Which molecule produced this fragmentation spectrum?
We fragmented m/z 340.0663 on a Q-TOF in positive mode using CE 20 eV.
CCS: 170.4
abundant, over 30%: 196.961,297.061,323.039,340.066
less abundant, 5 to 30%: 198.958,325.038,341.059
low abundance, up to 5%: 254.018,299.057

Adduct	[M+H]+
Neutral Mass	339.0582
Precursor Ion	C14H19BrN3O2+
Fragments	323.039 C14H16BrN2O2+, 297.061 C13H18BrN2O+, 254.018 C11H13BrNO+, 196.961 C8H6BrO+
Neutral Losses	H3N (ammonia) to 323.039; CHNO (isocyanic acid) to 297.061
Formula	C14H18BrN3O2
Rdbe	7
Groups	amide; urea; benzene ring; aryl bromide
Smiles	Cc1cc(Br)cc(C(=O)N2CCCN(C(N)=O)CC2)c1
